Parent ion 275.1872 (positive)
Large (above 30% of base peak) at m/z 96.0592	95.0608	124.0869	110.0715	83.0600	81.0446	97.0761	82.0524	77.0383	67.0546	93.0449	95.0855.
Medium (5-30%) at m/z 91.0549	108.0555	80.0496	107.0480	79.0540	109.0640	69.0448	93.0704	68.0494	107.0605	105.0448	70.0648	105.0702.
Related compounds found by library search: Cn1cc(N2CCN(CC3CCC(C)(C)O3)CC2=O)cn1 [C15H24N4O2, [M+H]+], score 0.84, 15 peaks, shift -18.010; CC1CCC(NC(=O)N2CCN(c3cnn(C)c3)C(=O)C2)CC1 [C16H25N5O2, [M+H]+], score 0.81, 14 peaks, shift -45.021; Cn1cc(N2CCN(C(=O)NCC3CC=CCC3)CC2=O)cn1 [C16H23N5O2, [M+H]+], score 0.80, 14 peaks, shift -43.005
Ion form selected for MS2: [M+H]+
Which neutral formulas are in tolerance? C15H22N4O (+2.1 ppm), C15H30S2 (+3.8 ppm), C14H27ClN2O (-4.6 ppm), C10H22F4N4 (+6.8 ppm), C8H19FN10 (+7.7 ppm); 8 CHNOPSFCl formulas within 10 ppm
So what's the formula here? C15H22N4O
Which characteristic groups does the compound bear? lactam; tertiary amine; piperazine; pyrazole
Suggested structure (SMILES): C1=CCC(CN2CCN(c3cnn(C)c3)C(=O)C2)CC1
Substance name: 4-[(cyclohex-3-en-1-yl)methyl]-1-(1-methyl-1H-pyrazol-4-yl)piperazin-2-one
Instrument: Bruker timsTOF Pro 2
Which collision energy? 60 eV
Collision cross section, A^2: 172.1
